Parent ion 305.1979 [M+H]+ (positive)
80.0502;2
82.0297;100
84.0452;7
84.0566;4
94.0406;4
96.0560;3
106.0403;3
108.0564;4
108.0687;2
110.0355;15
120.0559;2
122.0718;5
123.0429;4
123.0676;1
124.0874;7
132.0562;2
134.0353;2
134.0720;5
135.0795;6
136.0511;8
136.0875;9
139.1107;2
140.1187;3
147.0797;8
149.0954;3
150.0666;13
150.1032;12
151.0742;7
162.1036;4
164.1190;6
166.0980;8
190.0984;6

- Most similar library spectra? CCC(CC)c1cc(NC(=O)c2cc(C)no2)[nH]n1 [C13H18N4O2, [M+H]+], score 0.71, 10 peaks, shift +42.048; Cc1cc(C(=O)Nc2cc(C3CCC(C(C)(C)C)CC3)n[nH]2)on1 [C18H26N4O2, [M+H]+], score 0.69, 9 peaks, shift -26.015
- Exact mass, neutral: 304.1899
- Deduce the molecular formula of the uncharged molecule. C16H24N4O2
- The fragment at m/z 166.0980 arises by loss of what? C8H13NO
- Which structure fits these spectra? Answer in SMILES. Cc1cc(C(=O)Nc2cc(C(C)(C)C)nn2C(C)(C)C)on1
- Proper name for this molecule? N-(1,3-di-tert-butyl-1H-pyrazol-5-yl)-3-methyl-1,2-oxazole-5-carboxamide
- MS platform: Bruker timsTOF Pro 2
- CE: 60 eV
- CCS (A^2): 179.0
